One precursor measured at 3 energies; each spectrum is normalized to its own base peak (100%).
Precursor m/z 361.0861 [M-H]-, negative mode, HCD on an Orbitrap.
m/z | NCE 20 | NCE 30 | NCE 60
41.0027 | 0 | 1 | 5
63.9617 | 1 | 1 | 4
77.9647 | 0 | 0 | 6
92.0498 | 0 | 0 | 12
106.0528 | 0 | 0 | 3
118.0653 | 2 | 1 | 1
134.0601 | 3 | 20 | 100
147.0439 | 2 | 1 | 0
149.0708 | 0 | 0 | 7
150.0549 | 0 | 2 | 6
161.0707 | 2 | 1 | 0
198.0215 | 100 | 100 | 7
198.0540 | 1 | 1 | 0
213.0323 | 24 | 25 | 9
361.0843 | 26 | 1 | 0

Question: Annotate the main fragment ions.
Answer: 134.0601 C8H8NO-, 92.0498 C6H6N-
Question: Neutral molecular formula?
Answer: C17H18N2O5S
Question: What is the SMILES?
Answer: O=C(C)Nc1ccc(S(=O)(=O)NC(Cc2ccccc2)C(=O)O)cc1
